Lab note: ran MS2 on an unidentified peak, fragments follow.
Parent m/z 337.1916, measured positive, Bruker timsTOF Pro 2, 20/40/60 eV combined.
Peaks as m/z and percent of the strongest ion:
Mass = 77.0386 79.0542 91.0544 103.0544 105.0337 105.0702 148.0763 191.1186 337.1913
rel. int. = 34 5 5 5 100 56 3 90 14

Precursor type [M+H]+; M(neutral) = 337.1916 - 1.0073 = 336.1843 Da.
Within 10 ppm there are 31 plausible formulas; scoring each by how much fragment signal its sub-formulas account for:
C21H24N2O2 +1.6 ppm, 100%
C18H25FN2O3 -1.8 ppm, 100%
C19H29O3P -3.3 ppm, 69%
C14H21FN8O +6.2 ppm, 100%
C18H28N2O2S -8.4 ppm, 100%
Equal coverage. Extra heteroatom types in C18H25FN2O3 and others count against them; C21H24N2O2 stands (+1.6 ppm, RDBE 11).
Going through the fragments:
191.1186 C11H15N2O+, loss of C10H10O
105.0702 C8H9+, loss of C13H16N2O2
105.0337 C7H5O+, loss of C14H20N2O; benzoyl
103.0544 C8H7+, loss of C13H18N2O2
91.0544 C7H7+, loss of C14H18N2O2; benzyl/tropylium
79.0542 C6H7+, loss of C15H18N2O2
77.0386 C6H5+, loss of C15H20N2O2; phenyl
Rough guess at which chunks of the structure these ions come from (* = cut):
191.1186 *N1CCN(C(=O)c2ccccc2)CC1
105.0702 *C(C)c1ccccc1
105.0337 *C(=O)c1ccccc1
103.0544 *C(C)c1ccccc1
The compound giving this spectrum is 1-(4-benzoylpiperazin-1-yl)-3-phenylbutan-1-one, C21H24N2O2, SMILES CC(CC(=O)N1CCN(C(=O)c2ccccc2)CC1)c1ccccc1.
